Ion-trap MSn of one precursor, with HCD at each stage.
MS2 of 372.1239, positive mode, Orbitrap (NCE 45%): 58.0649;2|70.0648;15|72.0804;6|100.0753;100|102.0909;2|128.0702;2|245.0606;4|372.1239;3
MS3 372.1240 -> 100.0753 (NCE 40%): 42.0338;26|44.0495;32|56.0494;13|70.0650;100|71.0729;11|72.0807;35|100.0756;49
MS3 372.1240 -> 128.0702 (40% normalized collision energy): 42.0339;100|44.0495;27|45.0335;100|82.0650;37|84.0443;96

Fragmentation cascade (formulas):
C17H24Cl2N3O2+ -(C12H14Cl2N2O)-> C5H10NO+
C17H24Cl2N3O2+ -(C11H14Cl2N2)-> C6H10NO2+
Selected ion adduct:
[M+H]+
Top-ranked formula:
C17H23Cl2N3O2
Structure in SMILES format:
CN1CCOC(C(=O)N2CCCN(c3ccc(Cl)c(Cl)c3)CC2)C1
